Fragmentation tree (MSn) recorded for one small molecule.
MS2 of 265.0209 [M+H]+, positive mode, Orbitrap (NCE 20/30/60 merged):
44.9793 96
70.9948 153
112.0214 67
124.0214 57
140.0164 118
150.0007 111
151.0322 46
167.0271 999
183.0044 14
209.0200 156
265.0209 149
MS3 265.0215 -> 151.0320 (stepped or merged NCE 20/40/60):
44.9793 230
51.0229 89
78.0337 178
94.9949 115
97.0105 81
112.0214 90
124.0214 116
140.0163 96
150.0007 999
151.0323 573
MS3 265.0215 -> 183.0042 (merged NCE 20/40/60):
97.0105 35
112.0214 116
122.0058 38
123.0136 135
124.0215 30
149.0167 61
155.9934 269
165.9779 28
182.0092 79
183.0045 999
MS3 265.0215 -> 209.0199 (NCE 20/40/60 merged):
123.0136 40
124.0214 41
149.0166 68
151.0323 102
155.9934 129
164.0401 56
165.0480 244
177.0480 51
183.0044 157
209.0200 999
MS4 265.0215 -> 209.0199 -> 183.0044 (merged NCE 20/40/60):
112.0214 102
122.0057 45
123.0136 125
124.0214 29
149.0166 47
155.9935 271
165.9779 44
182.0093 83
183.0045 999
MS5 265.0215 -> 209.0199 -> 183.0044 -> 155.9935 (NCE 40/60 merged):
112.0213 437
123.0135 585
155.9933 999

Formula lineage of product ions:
C10H9N4OS2+ -(C3H2N2OS)-> C7H7N2S+
C10H9N4OS2+ -(CN2O)-> C9H9N2S2+ -(C2H2)-> C7H7N2S2+ -(CHN)-> C6H6NS2+
formula	C10H8N4OS2
smiles	c1sc2c(=O)n(Cc3csnn3)cnc2c1C
